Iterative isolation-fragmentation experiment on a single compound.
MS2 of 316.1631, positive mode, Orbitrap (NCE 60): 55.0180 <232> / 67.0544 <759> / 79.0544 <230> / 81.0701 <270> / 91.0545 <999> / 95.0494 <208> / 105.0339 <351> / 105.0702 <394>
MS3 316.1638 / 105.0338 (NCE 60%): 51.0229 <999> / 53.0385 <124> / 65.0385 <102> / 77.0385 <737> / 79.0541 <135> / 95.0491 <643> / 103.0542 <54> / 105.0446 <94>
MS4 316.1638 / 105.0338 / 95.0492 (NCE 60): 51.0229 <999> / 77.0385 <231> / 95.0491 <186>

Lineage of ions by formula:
C15H21F3N3O+, minus C8H16F3N3 gives C7H5O+
1. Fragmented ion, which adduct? [M+H]+
2. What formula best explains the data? C15H20F3N3O
3. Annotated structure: O=C(NCc1ncc(C(F)(F)F)[nH]1)C1CC1C1CCCCC1
